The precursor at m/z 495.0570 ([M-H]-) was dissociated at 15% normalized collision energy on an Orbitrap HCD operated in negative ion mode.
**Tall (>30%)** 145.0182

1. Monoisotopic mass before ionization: 496.0646
2. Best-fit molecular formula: C15H18F2N6O7S2
3. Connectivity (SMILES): C(F)(F)SCC(=O)NC1(OC)C(=O)N2C(C(=O)O)=C(CSc3nnnn3CCO)COC21
4. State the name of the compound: Flomoxef
